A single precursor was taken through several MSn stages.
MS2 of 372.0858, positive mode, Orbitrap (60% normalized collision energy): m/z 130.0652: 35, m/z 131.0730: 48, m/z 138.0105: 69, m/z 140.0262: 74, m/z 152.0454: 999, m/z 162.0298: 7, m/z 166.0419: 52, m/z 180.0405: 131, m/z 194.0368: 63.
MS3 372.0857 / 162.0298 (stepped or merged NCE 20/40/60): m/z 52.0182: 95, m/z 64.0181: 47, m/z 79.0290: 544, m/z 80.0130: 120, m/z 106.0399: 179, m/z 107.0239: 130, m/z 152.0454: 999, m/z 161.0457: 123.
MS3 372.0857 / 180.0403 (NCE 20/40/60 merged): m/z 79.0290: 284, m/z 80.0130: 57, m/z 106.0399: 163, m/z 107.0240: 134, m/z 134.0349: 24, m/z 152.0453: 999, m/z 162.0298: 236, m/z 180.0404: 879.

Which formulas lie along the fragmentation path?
C17H15ClN5O3+, minus C10H11ClN2O gives C7H4N3O2+
1. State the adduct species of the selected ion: [M+H]+
2. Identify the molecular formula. C17H14ClN5O3
3. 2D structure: O=C(NC1CCN(c2cccc(Cl)c2)C1=O)c1ccc2[nH]c(=O)[nH]c2n1
